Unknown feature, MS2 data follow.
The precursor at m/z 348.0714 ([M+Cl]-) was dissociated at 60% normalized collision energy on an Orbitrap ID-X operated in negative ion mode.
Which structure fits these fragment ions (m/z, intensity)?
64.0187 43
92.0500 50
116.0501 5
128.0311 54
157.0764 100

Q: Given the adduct [M+Cl]-, what is the neutral mass? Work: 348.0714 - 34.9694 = 313.1020 Da.
Elemental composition C17H13F2N3O (-2.1 ppm, RDBE 12), picked from 23 formulas within 5 ppm.
Going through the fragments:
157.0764 C10H9N2-, loss of C7H4ClF2NO
128.0311 C6H4F2N-, loss of C11H9ClN2O
92.0500 C6H6N-, loss of C11H7ClF2N2O
64.0187 C4H2N-, loss of C13H11ClF2N2O
Which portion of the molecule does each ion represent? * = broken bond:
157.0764 *c1cnn(-c2ccccc2)c1C
128.0311 *Nc1cc(F)cc(F)c1
Hence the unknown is Cc1c(C(=O)Nc2cc(F)cc(F)c2)cnn1-c1ccccc1, corresponding to C17H13F2N3O.
